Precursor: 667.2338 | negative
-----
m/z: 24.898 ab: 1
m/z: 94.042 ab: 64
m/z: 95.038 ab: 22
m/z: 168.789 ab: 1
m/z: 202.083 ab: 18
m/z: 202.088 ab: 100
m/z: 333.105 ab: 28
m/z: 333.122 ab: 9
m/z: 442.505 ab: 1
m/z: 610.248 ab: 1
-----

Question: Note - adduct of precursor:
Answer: [2M-H]-
Question: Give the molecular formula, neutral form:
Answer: C16H19ClN4O2
Question: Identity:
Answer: 4-(2-chlorophenyl)-N-[1-(1H-1,2,4-triazol-3-yl)ethyl]oxane-4-carboxamide
Question: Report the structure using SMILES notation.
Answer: CC(NC(=O)C1(c2ccccc2Cl)CCOCC1)c1nc[nH]n1
Question: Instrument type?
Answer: Bruker timsTOF Pro 2
Question: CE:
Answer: 60 eV
Question: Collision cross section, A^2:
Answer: 238.5
